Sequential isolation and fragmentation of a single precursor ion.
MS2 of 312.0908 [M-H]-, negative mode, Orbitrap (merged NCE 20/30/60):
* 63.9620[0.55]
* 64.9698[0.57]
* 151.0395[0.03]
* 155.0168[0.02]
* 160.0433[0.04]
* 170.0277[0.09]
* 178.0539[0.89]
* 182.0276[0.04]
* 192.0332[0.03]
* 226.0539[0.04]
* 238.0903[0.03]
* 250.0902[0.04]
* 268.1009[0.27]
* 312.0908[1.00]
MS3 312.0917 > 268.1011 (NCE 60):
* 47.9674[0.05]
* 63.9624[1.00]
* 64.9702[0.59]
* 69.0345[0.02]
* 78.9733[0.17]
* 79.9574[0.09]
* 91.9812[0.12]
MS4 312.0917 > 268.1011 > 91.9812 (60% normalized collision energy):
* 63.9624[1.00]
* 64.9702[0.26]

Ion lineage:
C14H18NO5S- -(CO2)-> C13H18NO3S- -(C12H16O)-> CH2NO2S-
Formula	C14H19NO5S
Smiles	O=C(O)c1ccc(CS(=O)(=O)NCCC2CCCO2)cc1
